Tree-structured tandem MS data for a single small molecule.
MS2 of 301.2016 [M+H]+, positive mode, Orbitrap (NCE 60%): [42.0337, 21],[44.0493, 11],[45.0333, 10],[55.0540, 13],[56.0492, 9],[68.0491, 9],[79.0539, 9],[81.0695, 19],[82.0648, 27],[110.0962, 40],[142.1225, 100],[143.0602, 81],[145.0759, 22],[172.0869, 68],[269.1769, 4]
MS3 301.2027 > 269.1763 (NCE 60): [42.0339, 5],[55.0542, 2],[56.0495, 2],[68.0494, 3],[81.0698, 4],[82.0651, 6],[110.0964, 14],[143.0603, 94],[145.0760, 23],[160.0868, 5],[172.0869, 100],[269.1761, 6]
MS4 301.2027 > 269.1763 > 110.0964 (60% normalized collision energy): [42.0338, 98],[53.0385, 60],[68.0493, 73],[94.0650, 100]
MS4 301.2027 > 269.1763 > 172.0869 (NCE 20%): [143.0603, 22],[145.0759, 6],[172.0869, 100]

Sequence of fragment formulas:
C17H25N4O+ -(CH4O)-> C16H21N4+ -(C9H9N3)-> C7H12N+
C17H25N4O+ -(CH4O)-> C16H21N4+ -(C6H11N)-> C10H10N3+
- State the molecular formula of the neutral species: C17H24N4O
- Give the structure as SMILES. COCC1(CNc2nc3ccccc3nc2C)CCNCC1
